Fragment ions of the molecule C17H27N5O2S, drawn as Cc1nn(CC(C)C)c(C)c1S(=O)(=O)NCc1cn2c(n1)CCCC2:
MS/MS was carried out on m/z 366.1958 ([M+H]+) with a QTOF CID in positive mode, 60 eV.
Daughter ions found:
# MAJOR, >30%
135.092
# MODERATE, 5-30%
94.053	107.061	120.069
# MINOR, <5%
80.050	108.081	118.065
